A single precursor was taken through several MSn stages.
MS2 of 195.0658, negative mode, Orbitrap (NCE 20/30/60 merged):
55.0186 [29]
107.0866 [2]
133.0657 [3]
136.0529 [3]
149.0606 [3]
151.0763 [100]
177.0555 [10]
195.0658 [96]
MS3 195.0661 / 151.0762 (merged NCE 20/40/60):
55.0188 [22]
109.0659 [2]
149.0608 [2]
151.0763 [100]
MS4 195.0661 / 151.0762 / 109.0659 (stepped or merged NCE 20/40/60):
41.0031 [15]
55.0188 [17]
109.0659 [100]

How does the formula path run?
C10H11O4-, minus CO2 gives C9H11O2-, minus C2H2O gives C7H9O-
1. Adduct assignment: [M-H]-
2. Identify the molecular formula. C10H12O4
3. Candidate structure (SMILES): Cc1c(C)c(C(=O)O)c(O)c(C)c1O
4. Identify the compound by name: 2,4-dihydroxy-3,5,6-trimethylbenzoic acid
